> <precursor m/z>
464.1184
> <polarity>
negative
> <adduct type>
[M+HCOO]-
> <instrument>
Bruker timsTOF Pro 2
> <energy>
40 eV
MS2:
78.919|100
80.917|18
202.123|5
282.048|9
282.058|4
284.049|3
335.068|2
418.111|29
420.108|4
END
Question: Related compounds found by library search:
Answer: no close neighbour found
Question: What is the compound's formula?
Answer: C20H26BrN3O2
Question: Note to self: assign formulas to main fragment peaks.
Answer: 418.111 C20H25BrN3O2-, 282.048 C13H17BrNO-, 202.123 C13H16NO-, 78.919 Br-
Question: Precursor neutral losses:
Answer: CH2O2 (formic acid from the adduct) to 418.111
Question: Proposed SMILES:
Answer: CC(C)C(C)(NC(=O)CCCc1nc(C2CC2)no1)c1ccc(Br)cc1
